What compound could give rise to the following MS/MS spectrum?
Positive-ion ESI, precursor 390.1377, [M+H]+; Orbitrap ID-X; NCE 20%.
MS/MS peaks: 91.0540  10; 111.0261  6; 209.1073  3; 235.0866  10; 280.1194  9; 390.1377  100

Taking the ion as [M+H]+, the neutral mass is 390.1377 - 1.0073 = 389.1304 Da.
Elemental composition C21H19N5OS (-1.6 ppm, RDBE 15), picked from 56 formulas within 5 ppm.
Explaining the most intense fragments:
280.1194 C15H14N5O+, loss of C6H6S
111.0261 C6H7S+, loss of C15H13N5O
91.0540 C7H7+, loss of C14H13N5OS; benzyl/tropylium
Parts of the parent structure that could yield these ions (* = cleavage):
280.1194 *NC(=O)c1nnn(Cc2ccccc2)c1-c1ccncc1
111.0261 *CCc1cccs1
91.0540 *Cc1ccccc1
The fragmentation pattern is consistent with O=C(NCCc1cccs1)c1nnn(Cc2ccccc2)c1-c1ccncc1, formula C21H19N5OS.
